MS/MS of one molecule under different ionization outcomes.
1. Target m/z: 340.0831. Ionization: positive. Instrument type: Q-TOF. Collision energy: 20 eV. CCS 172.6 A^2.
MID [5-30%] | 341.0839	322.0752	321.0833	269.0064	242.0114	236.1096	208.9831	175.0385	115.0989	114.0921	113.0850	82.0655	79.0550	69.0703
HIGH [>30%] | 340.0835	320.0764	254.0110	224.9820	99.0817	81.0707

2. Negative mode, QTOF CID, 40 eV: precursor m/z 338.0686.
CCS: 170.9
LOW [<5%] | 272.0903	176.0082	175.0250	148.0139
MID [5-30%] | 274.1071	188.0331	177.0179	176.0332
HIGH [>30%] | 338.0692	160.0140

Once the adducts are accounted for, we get 339.0758 from 340.0831 as [M+H]+; 339.0759 from 338.0686 as [M-H]-.
Q: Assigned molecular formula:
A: C13H16F3NO4S
Q: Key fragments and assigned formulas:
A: from the [M-H]- precursor, 160.0140 C7H3F3O-
Q: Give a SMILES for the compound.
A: O=S(=O)(NCC1CCCOC1)c1cc(O)cc(C(F)(F)F)c1
